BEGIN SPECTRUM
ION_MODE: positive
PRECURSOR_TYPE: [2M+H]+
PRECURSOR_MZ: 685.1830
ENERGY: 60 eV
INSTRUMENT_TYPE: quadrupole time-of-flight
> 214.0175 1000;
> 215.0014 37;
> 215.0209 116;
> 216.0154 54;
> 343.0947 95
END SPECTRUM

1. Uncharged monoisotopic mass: 342.0886
2. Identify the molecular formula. C14H18N2O6S
3. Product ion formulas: 343.0947 C14H19N2O6S+; 214.0175 C8H8NO4S+
4. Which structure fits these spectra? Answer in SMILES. COc1ccc(S(N)(=O)=O)cc1C(=O)N1CCC(C)(C(=O)O)C1
